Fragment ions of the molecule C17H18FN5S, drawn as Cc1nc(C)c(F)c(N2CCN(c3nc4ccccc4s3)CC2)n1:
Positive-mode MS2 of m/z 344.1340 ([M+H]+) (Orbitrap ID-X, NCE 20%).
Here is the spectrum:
moz = [168.093, 203.064, 344.134];
I = [12, 4, 100];
assignment = ["C8H11FN3+", "C11H11N2S+", "C17H19FN5S+"]
